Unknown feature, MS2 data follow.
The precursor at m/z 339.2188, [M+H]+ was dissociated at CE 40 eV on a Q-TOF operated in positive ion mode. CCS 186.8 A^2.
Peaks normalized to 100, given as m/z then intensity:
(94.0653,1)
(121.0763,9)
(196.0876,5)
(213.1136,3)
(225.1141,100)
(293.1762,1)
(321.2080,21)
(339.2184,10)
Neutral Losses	H2O (water) to 321.2080
Formula	C20H26N4O
Rdbe	10
Name	4-propyl-1-[2-(pyridin-2-yl)-5H,6H,7H-cyclopenta[d]pyrimidin-4-yl]piperidin-4-ol
Smiles	CCCC1(O)CCN(c2nc(-c3ccccn3)nc3c2CCC3)CC1
